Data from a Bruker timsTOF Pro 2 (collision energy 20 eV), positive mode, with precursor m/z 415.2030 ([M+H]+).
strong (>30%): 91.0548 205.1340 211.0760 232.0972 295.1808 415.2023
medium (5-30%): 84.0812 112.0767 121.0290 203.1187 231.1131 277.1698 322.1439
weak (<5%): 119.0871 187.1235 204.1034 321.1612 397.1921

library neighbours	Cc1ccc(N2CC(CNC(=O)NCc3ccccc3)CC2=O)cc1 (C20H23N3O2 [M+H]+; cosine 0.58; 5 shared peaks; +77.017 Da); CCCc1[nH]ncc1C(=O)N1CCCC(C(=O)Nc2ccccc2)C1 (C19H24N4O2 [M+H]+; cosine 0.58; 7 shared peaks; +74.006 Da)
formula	C26H26N2O3
fragments	295.1808 C19H23N2O+, 232.0972 C13H14NO3+, 205.1340 C12H17N2O+
smiles	O=C(Nc1ccccc1)C1CCN(C(=O)c2ccccc2OCc2ccccc2)CC1
